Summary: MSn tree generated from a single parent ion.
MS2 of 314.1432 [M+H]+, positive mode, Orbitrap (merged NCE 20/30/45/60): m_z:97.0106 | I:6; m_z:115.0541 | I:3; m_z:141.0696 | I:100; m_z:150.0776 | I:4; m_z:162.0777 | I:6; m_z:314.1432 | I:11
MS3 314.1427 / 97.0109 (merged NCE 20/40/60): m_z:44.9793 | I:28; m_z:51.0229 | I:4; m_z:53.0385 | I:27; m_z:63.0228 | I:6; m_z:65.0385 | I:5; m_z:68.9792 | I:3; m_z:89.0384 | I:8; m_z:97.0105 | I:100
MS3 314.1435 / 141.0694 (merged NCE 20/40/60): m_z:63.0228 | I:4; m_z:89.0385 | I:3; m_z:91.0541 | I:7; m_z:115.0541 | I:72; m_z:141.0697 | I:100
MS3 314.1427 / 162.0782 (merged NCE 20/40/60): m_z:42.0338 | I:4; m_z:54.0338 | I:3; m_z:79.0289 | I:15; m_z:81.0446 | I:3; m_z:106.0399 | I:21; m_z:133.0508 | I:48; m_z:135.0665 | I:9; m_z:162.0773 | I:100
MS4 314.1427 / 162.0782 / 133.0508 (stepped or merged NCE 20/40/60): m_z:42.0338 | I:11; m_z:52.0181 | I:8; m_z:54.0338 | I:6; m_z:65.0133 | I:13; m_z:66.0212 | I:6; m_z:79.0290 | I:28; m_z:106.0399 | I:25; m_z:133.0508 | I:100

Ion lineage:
C16H20N5S+, minus C5H11N5S gives C11H9+
- Elemental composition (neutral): C16H19N5S
- Best-matching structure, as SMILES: Cn1nnnc1SCCCNCc1cccc2ccccc12
